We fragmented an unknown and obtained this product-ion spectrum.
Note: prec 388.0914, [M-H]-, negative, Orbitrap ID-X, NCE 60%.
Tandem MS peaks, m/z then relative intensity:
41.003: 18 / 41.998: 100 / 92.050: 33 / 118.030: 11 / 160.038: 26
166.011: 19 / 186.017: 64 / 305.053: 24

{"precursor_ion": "C19H13F3N3O3-", "fragments": "160.038 C7H5F3N-; 92.050 C6H6N-; 41.998 CNO-", "formula": "C19H14F3N3O3", "rdbe": "13", "groups": "amide; benzene ring; trifluoromethyl", "smiles": "Cc1cc(C(=O)Nc2cccc(C(=O)Nc3cccc(C(F)(F)F)c3)c2)on1"}
